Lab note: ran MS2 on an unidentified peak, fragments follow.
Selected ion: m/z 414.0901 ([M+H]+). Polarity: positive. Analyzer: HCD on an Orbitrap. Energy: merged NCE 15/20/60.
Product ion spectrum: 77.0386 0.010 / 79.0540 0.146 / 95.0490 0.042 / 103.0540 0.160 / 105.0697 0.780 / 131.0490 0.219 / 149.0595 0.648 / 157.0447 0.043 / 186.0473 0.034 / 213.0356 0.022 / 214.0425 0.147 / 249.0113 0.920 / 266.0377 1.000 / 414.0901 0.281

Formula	C22H17ClFNO4
Groups	carboxylic acid, amide, benzene ring, aryl fluoride, aryl chloride
Smiles	CC(NC(=O)c1cc(Cl)ccc1Oc1ccc(F)cc1)c1ccc(C(=O)O)cc1
